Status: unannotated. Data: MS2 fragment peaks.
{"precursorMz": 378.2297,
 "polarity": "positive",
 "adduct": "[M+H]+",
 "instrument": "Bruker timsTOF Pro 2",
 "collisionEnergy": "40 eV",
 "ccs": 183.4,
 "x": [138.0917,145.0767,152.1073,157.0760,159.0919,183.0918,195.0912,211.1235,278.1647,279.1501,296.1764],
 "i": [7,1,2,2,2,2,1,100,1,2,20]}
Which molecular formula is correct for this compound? C22H27N5O
SMILES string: Cc1nccn1CCCC(=O)N1CCCCC1c1nc(-c2ccccc2)c[nH]1
